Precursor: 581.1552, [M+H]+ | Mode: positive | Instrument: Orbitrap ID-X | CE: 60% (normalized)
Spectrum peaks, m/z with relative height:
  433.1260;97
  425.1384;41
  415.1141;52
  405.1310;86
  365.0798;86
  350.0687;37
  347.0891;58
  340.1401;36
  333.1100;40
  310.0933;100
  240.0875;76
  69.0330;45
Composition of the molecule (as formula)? C23H26FN6O9P
Top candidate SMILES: COc1cc(Nc2ncc(F)c(Nc3ccc4c(n3)N(COP(=O)(O)O)C(=O)C(C)(C)O4)n2)cc(OC)c1OC
Identified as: Fostamatinib
